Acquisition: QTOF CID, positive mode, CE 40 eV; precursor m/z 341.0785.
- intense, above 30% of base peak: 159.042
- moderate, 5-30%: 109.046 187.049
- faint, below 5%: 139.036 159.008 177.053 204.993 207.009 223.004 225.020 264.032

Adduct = [M+H]+
Precursor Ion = C12H16F3N2O4S+
Fragments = 159.042 C8H6F3+
Formula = C12H15F3N2O4S
Rdbe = 5
Smiles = Cc1cc(C(F)(F)F)ccc1S(=O)(=O)NC(CO)C(=O)NC
